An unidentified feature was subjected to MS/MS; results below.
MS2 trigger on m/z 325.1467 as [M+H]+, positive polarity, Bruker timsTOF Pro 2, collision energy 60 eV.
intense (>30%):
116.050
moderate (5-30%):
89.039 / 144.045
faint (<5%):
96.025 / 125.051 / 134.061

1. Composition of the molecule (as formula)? C18H17FN4O
2. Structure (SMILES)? O=C(NC1CCN(c2ncccc2F)C1)c1ccc2[nH]ccc2c1
